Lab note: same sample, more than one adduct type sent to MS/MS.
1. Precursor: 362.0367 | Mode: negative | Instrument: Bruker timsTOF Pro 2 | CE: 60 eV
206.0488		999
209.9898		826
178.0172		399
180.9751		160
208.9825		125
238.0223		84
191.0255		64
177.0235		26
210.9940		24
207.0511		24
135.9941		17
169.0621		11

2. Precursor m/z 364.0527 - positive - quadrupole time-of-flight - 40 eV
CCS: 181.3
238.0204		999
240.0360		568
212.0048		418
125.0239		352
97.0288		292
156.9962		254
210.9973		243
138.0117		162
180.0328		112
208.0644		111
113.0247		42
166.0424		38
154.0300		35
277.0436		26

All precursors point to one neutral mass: 363.0440 from 362.0367 as [M-H]-; 363.0454 from 364.0527 as [M+H]+.
FORMULA	C16H14ClN3O3S
FRAGMENTS	from the [M-H]- precursor, 238.0223 C10H9ClN3S-; 209.9898 C8H5ClN3S-; 206.0488 C10H9ClN3-; 178.0172 C8H5ClN3-
SMILES	c1(CSc2nnc(-c3ccc(Cl)cc3)n2CC)cc(=O)c(O)co1
